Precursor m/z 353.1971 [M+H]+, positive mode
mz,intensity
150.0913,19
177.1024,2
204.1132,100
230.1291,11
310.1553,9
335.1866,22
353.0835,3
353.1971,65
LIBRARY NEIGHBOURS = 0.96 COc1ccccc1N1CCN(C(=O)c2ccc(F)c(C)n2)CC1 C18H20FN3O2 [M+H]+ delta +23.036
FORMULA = C20H24N4O2
FRAGMENTS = 335.1866 C20H23N4O+, 310.1553 C18H20N3O2+, 230.1291 C13H16N3O+, 204.1132 C11H14N3O+, 150.0913 C9H12NO+
SMILES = COc1ccccc1N1CCN(C(=O)c2cc(C)nc(C3CC3)n2)CC1
INSTRUMENT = Orbitrap ID-X
COLLISION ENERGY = 20% (normalized)
